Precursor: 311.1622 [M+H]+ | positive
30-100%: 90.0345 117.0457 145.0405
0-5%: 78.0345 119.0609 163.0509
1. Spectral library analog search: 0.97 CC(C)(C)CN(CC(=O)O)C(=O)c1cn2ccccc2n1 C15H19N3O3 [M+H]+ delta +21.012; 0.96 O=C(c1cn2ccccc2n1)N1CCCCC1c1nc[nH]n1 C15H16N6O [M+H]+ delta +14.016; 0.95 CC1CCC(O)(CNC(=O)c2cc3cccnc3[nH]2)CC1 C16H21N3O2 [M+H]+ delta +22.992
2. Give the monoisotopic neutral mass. 310.1542
3. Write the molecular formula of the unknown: C16H18N6O
4. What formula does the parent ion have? C16H19N6O+
5. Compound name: 7-{imidazo[1,2-a]pyridine-2-carbonyl}-3-(propan-2-yl)-5H,6H,7H,8H-[1,2,4]triazolo[4,3-a]pyrazine
6. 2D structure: CC(C)c1nnc2n1CCN(C(=O)c1cn3ccccc3n1)C2
7. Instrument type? Bruker timsTOF Pro 2
8. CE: 60 eV
9. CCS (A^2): 177.2
